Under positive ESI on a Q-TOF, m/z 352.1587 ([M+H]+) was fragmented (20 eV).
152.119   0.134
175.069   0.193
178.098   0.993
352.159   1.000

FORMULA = C16H19F2N5O2
FRAGMENTS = 175.069 C7H9F2N2O+
SMILES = c1c(CNC(=O)Nc2cccc(OCC(F)F)n2)ccnc1N(C)C
